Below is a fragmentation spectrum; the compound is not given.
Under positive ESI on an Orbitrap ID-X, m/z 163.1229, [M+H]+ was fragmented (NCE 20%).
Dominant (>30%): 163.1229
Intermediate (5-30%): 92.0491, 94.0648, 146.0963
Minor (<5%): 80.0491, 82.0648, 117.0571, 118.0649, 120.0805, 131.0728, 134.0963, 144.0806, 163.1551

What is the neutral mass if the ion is [M+H]+? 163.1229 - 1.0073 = 162.1156 Da.
C10H14N2 (-0.5 ppm, RDBE 5) is the single formula within the 5 ppm limit.
Formulas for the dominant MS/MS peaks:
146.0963 C10H12N+, loss of ammonia (H3N)
134.0963 C9H12N+, loss of CH3N
120.0805 C8H10N+, loss of C2H5N
118.0649 C8H8N+, loss of C2H7N
94.0648 C6H8N+, loss of C4H7N
92.0491 C6H6N+, loss of C4H9N
The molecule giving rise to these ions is c1cncc(C2CCCCN2)c1 (C10H14N2).
Ontology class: Alkaloids and derivatives
